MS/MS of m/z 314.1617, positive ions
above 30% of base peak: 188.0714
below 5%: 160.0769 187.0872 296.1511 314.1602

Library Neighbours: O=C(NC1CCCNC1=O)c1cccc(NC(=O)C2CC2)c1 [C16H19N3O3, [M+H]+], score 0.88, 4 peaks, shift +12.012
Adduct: [M+H]+
Candidate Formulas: C16H19N5O2 (+1.8 ppm), C13H20FN5O3 (-1.9 ppm), C9H24FN7S2 (+8.2 ppm), C9H24N5O5P (+9.3 ppm); 28 CHNOPSFCl formulas within 10 ppm
Formula: C16H19N5O2
Smiles: Cc1nnc(C(C)NC(=O)c2ccccc2N2CCCC2=O)[nH]1
Instrument: Bruker timsTOF Pro 2
Collision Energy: 20 eV
Ccs: 169.5
